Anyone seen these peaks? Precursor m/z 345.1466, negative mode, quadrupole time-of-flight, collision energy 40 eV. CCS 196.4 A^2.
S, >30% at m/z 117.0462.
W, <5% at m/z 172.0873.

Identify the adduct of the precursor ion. [M-H]-. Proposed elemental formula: C19H18N6O. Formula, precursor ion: C19H17N6O-. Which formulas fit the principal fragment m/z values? 172.0873 C10H10N3-, 117.0462 C7H5N2-. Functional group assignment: amide; benzene ring; pyridine; pyrazole. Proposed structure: Cc1cc(C)n(-c2ccc(CNC(=O)c3n[nH]c4ccccc34)cn2)n1.
